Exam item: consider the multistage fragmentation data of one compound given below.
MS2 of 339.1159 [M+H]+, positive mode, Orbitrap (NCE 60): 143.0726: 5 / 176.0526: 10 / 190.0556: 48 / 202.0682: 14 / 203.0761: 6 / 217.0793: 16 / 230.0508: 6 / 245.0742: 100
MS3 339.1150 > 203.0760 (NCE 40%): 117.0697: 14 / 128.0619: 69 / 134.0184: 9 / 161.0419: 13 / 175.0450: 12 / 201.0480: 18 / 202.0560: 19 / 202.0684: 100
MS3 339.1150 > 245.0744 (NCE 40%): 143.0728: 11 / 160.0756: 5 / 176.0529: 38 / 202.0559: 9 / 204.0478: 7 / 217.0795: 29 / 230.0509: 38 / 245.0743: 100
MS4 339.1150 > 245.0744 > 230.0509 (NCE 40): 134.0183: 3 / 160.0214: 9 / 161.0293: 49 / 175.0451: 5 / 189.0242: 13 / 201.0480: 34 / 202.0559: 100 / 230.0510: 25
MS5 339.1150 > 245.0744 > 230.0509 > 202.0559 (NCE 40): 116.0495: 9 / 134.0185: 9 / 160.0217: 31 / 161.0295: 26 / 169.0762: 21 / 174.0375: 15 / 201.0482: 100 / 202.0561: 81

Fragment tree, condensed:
C19H19N2O2S+ -(C6H6O)-> C13H13N2OS+ -(CH3)-> C12H10N2OS+ -(CO)-> C11H10N2S+
FORMULA: C19H18N2O2S
SMILES: Cc1nc(-c2ccc(NC(=O)C(C)Oc3ccccc3)cc2)cs1
NAME: N-[4-(2-methyl-1,3-thiazol-4-yl)phenyl]-2-phenoxypropanamide
